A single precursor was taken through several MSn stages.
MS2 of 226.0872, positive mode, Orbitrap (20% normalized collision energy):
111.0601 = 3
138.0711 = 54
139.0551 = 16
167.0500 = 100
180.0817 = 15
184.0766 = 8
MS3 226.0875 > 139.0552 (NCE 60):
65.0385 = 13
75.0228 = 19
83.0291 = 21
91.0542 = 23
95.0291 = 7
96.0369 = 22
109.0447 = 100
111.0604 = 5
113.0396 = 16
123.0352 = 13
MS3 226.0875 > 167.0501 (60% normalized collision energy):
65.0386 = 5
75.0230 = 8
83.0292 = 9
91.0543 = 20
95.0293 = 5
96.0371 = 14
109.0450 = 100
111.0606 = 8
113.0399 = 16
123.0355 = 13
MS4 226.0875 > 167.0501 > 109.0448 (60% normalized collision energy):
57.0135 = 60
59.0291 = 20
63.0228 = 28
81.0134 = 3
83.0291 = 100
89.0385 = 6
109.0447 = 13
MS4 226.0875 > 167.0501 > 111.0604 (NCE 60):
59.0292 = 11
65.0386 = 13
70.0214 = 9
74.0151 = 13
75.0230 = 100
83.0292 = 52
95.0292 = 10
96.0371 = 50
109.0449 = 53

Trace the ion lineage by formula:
C11H13FNO3+ -(C3H5NO2)-> C8H8FO+
C11H13FNO3+ -(C2H5NO)-> C9H8FO2+ -(C2H2O2)-> C7H6F+
C11H13FNO3+ -(C2H5NO)-> C9H8FO2+ -(C2O2)-> C7H8F+
Precursor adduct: [M+H]+
Elemental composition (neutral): C11H12FNO3
Any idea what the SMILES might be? CC(=O)NC(C(=O)O)c1ccc(F)c(C)c1
